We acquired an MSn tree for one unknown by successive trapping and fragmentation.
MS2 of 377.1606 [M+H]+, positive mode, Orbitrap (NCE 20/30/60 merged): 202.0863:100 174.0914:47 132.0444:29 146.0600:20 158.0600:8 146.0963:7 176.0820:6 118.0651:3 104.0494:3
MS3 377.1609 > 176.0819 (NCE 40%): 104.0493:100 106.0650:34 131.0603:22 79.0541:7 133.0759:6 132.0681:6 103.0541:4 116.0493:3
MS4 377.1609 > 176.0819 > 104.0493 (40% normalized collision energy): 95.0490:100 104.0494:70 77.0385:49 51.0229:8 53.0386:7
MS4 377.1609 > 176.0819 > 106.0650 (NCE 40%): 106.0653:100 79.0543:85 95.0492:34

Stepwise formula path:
C21H21N4O3+ -(C12H11NO2)-> C9H10N3O+ -(C2H4N2O)-> C7H6N+
C21H21N4O3+ -(C12H11NO2)-> C9H10N3O+ -(C2H2N2O)-> C7H8N+
Q: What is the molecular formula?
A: C21H20N4O3
Q: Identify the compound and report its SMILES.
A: O=C(CCC1Cc2ccccc2NC1=O)Nc1c(-c2ccccc2)[nH][nH]c1=O
Q: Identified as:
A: 3-(2-oxo-1,2,3,4-tetrahydroquinolin-3-yl)-N-(3-oxo-5-phenyl-2,3-dihydro-1H-pyrazol-4-yl)propanamide
